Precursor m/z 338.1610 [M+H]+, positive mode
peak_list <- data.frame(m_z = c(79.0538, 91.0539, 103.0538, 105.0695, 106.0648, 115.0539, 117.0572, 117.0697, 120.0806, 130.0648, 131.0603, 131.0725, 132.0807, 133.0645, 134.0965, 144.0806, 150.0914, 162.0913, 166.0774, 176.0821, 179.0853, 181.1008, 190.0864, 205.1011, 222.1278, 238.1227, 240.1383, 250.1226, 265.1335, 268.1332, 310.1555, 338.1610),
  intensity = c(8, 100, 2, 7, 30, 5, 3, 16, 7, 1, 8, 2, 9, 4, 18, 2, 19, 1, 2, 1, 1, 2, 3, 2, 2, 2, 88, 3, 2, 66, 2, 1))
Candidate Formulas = C10H20F5N5O2 (0.0 ppm), C18H19N5O2 (-0.4 ppm), C10H21ClFN9O (-1.3 ppm), C13H20ClN9 (+2.1 ppm); 18 CHNOPSFCl formulas within 5 ppm
Formula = C18H19N5O2
Precursor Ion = C18H20N5O2+
Fragments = 268.1332 C17H18NO2+; 240.1383 C16H18NO+; 150.0914 C9H12NO+; 106.0648 C7H8N+; 91.0539 C7H7+
Smiles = O=C(NC(CO)Cc1ccccc1)C(c1ccccc1)n1cnnn1
Instrument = Orbitrap ID-X
Collision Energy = merged NCE 15/20/60
